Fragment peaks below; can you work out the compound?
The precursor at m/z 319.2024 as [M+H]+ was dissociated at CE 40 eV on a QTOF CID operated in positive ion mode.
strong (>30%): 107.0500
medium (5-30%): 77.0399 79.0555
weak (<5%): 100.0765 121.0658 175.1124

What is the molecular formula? C18H26N2O3. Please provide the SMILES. COC1CC(C(N)=O)N(Cc2ccccc2OC2CCCC2)C1.
